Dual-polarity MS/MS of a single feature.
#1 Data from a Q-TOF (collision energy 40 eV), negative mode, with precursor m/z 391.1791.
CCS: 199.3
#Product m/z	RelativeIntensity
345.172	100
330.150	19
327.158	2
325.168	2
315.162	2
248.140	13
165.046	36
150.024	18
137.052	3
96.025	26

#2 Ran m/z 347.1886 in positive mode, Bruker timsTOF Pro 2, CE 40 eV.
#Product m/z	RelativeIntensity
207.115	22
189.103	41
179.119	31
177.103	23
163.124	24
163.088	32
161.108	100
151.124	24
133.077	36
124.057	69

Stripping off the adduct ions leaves 346.1809 from 391.1791 as [M+HCOO]-; 346.1813 from 347.1886 as [M+H]+.
formula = C18H23FN4O2
fragments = from the [M+H]+ precursor, 207.115 C11H15N2O2+; 124.057 C7H7FN+
smiles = CCn1cc(C(=O)NC(C)c2cncc(F)c2)c(C2CCOCC2)n1
